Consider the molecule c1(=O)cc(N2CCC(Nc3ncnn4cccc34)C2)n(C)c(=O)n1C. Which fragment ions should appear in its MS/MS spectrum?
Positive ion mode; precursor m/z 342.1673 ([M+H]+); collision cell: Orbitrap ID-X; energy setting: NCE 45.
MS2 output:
strong (>30%): 187.0978 159.0665
medium (5-30%): 230.1038 208.1082 185.0822 173.0822 151.0866 94.0651
weak (<5%): 254.1037 204.1245 168.0768 132.0556 84.0443 82.0287
